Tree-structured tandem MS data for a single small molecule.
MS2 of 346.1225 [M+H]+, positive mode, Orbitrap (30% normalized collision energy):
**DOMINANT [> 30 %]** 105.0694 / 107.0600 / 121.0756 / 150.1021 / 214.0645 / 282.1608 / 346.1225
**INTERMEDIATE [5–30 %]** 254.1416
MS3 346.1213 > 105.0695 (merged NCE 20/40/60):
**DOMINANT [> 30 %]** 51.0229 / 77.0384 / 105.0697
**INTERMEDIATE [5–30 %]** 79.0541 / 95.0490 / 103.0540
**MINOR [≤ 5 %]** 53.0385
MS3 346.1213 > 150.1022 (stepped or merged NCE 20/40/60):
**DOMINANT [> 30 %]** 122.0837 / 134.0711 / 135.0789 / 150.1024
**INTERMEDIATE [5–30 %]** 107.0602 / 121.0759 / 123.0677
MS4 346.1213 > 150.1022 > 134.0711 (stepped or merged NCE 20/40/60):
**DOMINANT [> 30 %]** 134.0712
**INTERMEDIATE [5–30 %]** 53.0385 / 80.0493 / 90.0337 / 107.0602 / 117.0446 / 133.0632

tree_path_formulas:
C17H20N3O3S+ -(C9H11N3O3S)-> C8H9+
C17H20N3O3S+ -(C9H8O3S)-> C8H12N3+ -(CH4)-> C7H8N3+
1. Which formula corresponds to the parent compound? C17H19N3O3S
2. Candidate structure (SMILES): CC(C(=O)Nc1ccc2c(c1)N(C)S(=O)(=O)N2C)c1ccccc1
